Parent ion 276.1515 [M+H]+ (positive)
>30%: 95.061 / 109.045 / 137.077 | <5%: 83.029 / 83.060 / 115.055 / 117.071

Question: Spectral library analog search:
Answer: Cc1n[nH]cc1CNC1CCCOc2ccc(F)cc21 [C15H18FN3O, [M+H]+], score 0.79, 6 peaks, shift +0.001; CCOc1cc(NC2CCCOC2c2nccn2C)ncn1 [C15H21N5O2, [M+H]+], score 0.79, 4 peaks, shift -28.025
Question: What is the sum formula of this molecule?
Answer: C15H18FN3O
Question: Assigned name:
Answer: 2-(2-fluorophenyl)-2-methyl-N-[(1-methyl-1H-imidazol-2-yl)methyl]propanamide
Question: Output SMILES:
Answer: Cn1ccnc1CNC(=O)C(C)(C)c1ccccc1F
Question: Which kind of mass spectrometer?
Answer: Bruker timsTOF Pro 2
Question: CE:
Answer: 40 eV
Question: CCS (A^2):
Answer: 161.6
